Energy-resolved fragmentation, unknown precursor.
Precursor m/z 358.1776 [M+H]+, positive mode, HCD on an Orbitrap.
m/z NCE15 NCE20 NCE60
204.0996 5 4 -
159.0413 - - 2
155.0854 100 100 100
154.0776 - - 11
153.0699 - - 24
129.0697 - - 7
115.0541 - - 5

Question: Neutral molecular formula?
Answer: C22H22F3N
Question: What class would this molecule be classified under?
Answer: Benzenoids > Naphthalenes
Question: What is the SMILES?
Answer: c12ccccc1cccc2C(C)NCCCc1cccc(C(F)(F)F)c1
Question: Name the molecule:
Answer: Cinacalcet
